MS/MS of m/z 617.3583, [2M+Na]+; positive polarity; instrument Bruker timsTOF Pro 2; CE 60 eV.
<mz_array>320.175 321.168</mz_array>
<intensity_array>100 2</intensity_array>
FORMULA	C18H23N3O
